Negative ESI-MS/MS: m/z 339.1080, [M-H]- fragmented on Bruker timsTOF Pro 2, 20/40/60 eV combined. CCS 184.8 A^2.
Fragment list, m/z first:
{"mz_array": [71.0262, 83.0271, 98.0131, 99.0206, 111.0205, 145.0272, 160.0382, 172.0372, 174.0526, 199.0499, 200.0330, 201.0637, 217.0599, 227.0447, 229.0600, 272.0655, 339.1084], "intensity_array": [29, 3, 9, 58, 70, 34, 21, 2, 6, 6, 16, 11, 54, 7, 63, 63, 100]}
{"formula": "C15H15F3N4O2", "smiles": "N(Cc1nc(C2CC2)no1)C(=O)CNc1cccc(C(F)(F)F)c1"}
